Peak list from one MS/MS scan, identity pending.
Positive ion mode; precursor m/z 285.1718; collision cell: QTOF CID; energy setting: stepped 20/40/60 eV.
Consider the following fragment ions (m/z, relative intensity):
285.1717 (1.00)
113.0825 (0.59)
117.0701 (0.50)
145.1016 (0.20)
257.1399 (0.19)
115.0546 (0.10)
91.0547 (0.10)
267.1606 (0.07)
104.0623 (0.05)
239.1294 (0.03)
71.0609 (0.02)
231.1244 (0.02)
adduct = [M+H]+
formula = C16H20N4O
smiles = Cc1nc(NC(=O)Cc2ccc(C3CCC3)cc2)nn1C
name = 2-(4-cyclobutylphenyl)-N-(1,5-dimethyl-1H-1,2,4-triazol-3-yl)acetamide
